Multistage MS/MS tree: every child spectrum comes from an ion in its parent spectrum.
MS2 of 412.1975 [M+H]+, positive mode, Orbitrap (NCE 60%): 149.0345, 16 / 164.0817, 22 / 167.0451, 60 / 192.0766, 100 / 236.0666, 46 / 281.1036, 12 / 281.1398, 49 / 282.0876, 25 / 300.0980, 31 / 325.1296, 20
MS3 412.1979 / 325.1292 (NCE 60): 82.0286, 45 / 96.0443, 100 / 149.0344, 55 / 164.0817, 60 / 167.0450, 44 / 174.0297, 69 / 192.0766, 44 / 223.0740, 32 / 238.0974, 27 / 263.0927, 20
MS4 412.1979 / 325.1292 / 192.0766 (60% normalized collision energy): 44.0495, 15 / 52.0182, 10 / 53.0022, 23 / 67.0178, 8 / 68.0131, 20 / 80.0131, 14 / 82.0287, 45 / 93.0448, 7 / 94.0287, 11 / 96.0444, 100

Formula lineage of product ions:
C21H26N5O4+, minus C4H9NO gives C17H17N4O3+
{"formula": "C21H25N5O4", "smiles": "Cc1ccc(-n2c(=O)[nH]c3c(C(=O)NCCN4CCOCC4)cn(C)c3c2=O)cc1"}
